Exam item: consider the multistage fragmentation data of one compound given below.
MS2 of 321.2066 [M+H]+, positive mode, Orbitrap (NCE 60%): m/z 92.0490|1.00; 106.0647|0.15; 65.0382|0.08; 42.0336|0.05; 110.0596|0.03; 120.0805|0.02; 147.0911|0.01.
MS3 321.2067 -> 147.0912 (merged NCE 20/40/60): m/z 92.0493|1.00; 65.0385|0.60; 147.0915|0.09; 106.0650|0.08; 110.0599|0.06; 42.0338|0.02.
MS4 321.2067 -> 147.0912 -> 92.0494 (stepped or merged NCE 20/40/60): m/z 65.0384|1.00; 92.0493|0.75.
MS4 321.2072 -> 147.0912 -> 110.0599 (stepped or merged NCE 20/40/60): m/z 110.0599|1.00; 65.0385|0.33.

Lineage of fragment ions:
C20H25N4+ -(C11H14N2)-> C9H11N2+ -(C3H5N)-> C6H6N+
Formula: C20H24N4
Smiles: CC(C)(C)c1nc2ccccc2n1C1CN(Cc2cccnc2)C1
